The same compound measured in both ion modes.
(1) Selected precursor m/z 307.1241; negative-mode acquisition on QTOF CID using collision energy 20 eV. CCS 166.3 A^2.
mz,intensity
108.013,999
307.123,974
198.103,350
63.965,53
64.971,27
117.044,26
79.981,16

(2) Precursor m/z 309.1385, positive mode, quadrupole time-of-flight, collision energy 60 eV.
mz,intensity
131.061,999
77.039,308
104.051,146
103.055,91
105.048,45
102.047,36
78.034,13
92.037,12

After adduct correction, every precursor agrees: 308.1314 from 307.1241 as [M-H]-; 308.1312 from 309.1385 as [M+H]+.
{"formula": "C14H20N4O2S", "fragments": "from the [M-H]- precursor, 198.103 C12H12N3-, 108.013 C2H6NO2S-", "smiles": "C1CC(S(=O)(=O)NCC)CN1Cc1cccc2cn[nH]c12"}
